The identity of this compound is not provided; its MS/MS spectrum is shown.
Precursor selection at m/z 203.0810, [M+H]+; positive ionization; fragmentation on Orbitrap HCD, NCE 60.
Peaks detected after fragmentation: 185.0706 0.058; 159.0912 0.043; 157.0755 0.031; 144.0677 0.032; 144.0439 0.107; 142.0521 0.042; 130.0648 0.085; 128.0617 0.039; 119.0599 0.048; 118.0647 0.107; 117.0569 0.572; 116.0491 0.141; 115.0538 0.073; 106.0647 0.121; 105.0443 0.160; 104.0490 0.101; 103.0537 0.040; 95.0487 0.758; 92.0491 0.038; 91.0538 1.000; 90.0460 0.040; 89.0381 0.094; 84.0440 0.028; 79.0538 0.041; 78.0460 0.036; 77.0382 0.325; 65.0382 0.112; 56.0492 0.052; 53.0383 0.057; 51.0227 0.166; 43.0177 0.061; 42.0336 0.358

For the [M+H]+ case the neutral comes to 203.0810 - 1.0073 = 202.0737 Da.
Accurate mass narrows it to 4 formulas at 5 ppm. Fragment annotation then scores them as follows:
C6H11ClN6 +1.7 ppm, 24%
C11H10N2O2 -2.5 ppm, 100%
C6H10F4N2O +3.9 ppm, 10%
m/z 185.0706 -> C11H9N2O+ (from C11H10N2O2); no match within C6H11ClN6.
Best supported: C11H10N2O2, mass error -2.5 ppm, RDBE 8.
Diagnostic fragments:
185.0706 C11H9N2O+, loss of water (H2O)
159.0912 C10H11N2+, loss of carbon dioxide (CO2)
144.0677 C9H8N2+, loss of C2H3O2
142.0521 C9H6N2+, loss of C2H5O2
79.0538 C6H7+, loss of C5H4N2O2
78.0460 C6H6+, loss of C5H5N2O2
77.0382 C6H5+, loss of C5H6N2O2; phenyl
Substructure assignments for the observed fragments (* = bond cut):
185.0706 *C(=O)c1cn(-c2ccccc2)nc1C
159.0912 *c1cn(-c2ccccc2)nc1C
144.0677 *c1cn(-c2ccccc2)nc1*
142.0521 *c1cn(-c2ccccc2)nc1*
Verdict: Cc1nn(-c2ccccc2)cc1C(=O)O (formula C11H10N2O2).
